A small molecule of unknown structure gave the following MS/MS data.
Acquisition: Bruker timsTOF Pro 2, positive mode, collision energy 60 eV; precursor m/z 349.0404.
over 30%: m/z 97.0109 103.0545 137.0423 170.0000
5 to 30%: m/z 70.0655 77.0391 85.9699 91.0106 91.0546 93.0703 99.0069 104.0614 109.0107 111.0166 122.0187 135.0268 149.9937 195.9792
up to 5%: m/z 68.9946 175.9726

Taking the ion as [M+H]+, the neutral mass is 349.0404 - 1.0073 = 348.0331 Da.
Of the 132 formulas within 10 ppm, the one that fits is C12H11F3N4OS2 (+1.4 ppm, RDBE 8).
Subformula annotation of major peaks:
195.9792 C4HF3N3OS+, loss of C8H11NS
170.0000 C3H3F3N3S+, loss of C9H9NOS
149.9937 C3H2F2N3S+, loss of C9H10FNOS
137.0423 C8H9S+, loss of C4H3F3N4OS
135.0268 C8H7S+, loss of C4H5F3N4OS
109.0107 C6H5S+, loss of C6H7F3N4OS
97.0109 C5H5S+, loss of C7H7F3N4OS
Fragment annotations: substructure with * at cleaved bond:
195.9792 *C(=O)Nc1nnc(C(F)(F)F)s1
170.0000 *Nc1nnc(C(F)(F)F)s1
137.0423 *CCCC(*)c1cccs1
135.0268 *CCCC(*)c1cccs1
Conclusion: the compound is O=C(Nc1nnc(C(F)(F)F)s1)N1CCCC1c1cccs1, formula C12H11F3N4OS2.
